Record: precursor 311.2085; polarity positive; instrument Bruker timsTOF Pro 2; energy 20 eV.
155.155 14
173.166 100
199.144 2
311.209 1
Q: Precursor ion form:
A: [M+H]+
Q: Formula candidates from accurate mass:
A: C12H27FN4O4 (-1.3 ppm), C15H26N4O3 (+2.4 ppm), C14H30O7 (+6.7 ppm), C12H30N4O3S (-8.5 ppm), C10H24F2N8O (-9.3 ppm); 13 CHNOPSFCl formulas within 10 ppm
Q: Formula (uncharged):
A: C15H26N4O3
Q: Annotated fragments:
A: 173.166 C9H21N2O+; 155.155 C9H19N2+
Q: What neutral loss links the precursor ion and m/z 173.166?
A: C6H6N2O2
Q: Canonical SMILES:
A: Cc1cc(CNC(=O)N2CCN(CC(C)(C)O)CC2C)on1
